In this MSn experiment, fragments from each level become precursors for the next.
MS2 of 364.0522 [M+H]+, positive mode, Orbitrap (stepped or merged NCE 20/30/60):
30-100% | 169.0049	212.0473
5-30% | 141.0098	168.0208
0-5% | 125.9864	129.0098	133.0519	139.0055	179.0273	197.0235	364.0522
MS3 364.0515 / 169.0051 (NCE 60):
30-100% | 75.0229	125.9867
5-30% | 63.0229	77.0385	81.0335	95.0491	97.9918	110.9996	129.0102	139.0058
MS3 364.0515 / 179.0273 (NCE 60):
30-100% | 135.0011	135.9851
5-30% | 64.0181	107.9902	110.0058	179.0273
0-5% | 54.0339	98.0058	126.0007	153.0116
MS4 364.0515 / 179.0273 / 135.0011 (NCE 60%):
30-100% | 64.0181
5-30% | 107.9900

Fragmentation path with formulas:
C16H15ClN3O3S+, minus C8H9N3OS gives C8H6ClO2+
C16H15ClN3O3S+, minus C8H8ClNO2 gives C8H7N2OS+, minus C2H4O gives C6H3N2S+
{"formula": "C16H14ClN3O3S", "smiles": "COc1cc(Cl)ccc1C(=O)NCCn1cnc2ccsc2c1=O"}
